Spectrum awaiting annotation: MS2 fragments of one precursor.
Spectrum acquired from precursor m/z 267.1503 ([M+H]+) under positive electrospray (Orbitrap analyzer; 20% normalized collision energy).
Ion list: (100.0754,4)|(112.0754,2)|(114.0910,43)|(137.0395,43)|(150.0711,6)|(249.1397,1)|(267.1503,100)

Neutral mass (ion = [M+H]+): 267.1503 - 1.0073 = 266.1430 Da.
5 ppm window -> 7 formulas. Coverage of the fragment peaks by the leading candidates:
C14H19FN2O2 -0.1 ppm, 100%
C17H18N2O +4.2 ppm, 49%
C11H20F2N2O3 -4.4 ppm, 50%
Going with C14H19FN2O2 here - most fragments fit it, -0.1 ppm off, RDBE 6.
Fragment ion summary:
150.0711 C9H9FN+, loss of C5H11NO2
137.0395 C8H6FO+, loss of C6H14N2O
114.0910 C6H12NO+, loss of C8H8FNO
100.0754 C5H10NO+, loss of C9H10FNO; methylene-morpholinium
Fragment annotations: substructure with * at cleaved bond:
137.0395 *C(=O)c1ccc(F)c(C)c1
114.0910 *CC1CN(C)CCO1
100.0754 *C1CN(C)CCO1
Candidate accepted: Cc1cc(C(=O)NCC2CN(C)CCO2)ccc1F, C14H19FN2O2.
Isomeric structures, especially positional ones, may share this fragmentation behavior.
